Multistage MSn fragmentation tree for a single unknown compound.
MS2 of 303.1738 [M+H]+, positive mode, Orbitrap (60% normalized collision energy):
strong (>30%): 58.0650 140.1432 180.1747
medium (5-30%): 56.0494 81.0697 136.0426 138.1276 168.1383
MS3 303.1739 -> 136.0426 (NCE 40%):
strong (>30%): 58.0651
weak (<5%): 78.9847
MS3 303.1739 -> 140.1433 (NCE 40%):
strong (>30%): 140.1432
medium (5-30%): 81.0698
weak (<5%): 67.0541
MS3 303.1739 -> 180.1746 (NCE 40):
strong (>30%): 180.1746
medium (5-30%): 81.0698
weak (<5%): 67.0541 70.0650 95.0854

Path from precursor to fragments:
C14H27N2O3S+ -(C10H17NO)-> C4H10NO2S+
C14H27N2O3S+ -(C5H9NO3S)-> C9H18N+
C14H27N2O3S+ -(C2H5NO3S)-> C12H22N+
Question: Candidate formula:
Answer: C14H26N2O3S
Question: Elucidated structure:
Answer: CC(C)(NS(C)(=O)=O)C(=O)N1CCC2(CCCC2)CC1
